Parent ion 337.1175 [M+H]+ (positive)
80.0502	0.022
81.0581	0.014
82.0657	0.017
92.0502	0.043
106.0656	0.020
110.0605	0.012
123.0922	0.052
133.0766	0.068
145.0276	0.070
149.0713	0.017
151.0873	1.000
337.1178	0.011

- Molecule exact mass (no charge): 336.1097
- Best-fit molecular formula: C14H16F4N2O3
- Which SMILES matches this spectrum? Cc1ccc2c(n1)OCCN2C(=O)CCOCC(F)(F)C(F)F
- Molecule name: 1-{6-methyl-1H,2H,3H-pyrido[2,3-b][1,4]oxazin-1-yl}-3-(2,2,3,3-tetrafluoropropoxy)propan-1-one
- MS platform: Bruker timsTOF Pro 2
- Which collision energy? 40 eV
- Collision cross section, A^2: 168.2
